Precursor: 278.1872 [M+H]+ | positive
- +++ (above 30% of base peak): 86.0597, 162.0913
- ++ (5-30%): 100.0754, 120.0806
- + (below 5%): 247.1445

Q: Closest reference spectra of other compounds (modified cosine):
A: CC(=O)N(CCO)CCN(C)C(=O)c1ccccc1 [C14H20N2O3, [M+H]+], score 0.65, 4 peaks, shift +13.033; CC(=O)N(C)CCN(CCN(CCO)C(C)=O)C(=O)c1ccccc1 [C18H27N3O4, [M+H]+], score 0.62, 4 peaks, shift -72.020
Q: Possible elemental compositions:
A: C8H23N9S (+0.8 ppm), C12H24FN3O3 (-0.9 ppm), C13H28NO3P (-2.7 ppm), C15H23N3O2 (+3.2 ppm), C14H28ClNO2 (-3.4 ppm)
Q: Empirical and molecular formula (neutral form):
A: C15H23N3O2
Q: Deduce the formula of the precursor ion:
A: C15H24N3O2+
Q: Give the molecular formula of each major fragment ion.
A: 162.0913 C10H12NO+, 100.0754 C5H10NO+, 86.0597 C4H8NO+
Q: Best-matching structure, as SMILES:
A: CNCCCC(=O)NC(C)c1cccc(NC(C)=O)c1
Q: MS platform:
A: Orbitrap ID-X
Q: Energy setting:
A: 30% (normalized)
